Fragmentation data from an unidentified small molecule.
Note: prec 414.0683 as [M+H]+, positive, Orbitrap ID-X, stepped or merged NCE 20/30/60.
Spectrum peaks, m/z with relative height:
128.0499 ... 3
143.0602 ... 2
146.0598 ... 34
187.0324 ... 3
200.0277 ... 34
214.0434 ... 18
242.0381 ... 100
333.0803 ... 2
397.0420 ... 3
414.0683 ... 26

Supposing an [M+H]+ ion, M works out to 414.0683 - 1.0073 = 413.0610 Da.
Accurate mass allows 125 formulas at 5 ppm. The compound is C18H15N5O3S2 (-1.5 ppm, 14 rings plus double bonds).
Product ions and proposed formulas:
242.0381 C12H8N3OS+, loss of C6H8N2O2S
214.0434 C11H8N3S+, loss of C7H8N2O3S
200.0277 C10H6N3S+, loss of C8H10N2O3S
Substructure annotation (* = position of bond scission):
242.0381 *C(=O)CSc1nnc2ccc3ccccc3n12
214.0434 *CSc1nnc2ccc3ccccc3n12
200.0277 *Sc1nnc2ccc3ccccc3n12
All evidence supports C18H15N5O3S2 with the connectivity NS(=O)(=O)c1ccc(NC(=O)CSc2nnc3ccc4ccccc4n23)cc1.
